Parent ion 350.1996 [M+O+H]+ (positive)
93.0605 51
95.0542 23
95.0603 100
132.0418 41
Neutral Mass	333.1965
Formula	C17H24FN5O
Fragments	95.0603 C5H7N2+
Smiles	CCc1[nH]ccc1C(=O)NCC1CC(F)CN1Cc1cnn(C)c1
Instrument	Bruker timsTOF Pro 2
Collision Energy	60 eV
Ccs	184.0
